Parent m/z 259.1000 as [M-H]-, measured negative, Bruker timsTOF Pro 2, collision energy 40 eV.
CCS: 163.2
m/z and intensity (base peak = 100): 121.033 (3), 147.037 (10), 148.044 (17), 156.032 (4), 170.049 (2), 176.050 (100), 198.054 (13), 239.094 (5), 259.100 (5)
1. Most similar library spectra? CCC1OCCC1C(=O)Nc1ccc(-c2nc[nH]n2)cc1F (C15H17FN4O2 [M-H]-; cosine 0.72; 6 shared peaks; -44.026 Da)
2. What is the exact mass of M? 260.1073
3. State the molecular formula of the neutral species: C13H13FN4O
4. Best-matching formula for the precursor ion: C13H12FN4O-
5. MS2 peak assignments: 239.094 C13H11N4O-; 198.054 C10H6N4O-; 147.037 C8H4FN2-; 121.033 C7H4FN-
6. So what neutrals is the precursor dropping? FH (hydrogen fluoride) to 239.094
7. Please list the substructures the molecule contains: amide, benzene ring, aryl fluoride
8. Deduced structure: C1CC1CC(=O)Nc1ccc(-c2nc[nH]n2)cc1F
